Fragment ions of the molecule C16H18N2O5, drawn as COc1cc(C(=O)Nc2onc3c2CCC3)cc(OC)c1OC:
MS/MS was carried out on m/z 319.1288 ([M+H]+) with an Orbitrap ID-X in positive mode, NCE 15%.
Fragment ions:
195.0652:100[C10H11O4+] 319.1287:32[C16H19N2O5+] 108.0443:31[C6H6NO+] 98.0599:8 276.1235:4 248.1283:3 82.0650:2[C5H8N+]
